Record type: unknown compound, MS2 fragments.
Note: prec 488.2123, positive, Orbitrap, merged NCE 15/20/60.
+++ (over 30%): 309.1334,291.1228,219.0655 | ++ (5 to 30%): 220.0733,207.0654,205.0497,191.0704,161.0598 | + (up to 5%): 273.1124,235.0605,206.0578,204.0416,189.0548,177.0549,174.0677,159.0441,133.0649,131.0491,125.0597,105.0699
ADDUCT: [M+NH4]+
FORMULA: C22H30O11
SMILES: COc1cc2oc(=O)ccc2c(OC)c1CC(O)C(C)(C)OC1OC(CO)C(O)C(O)C1O
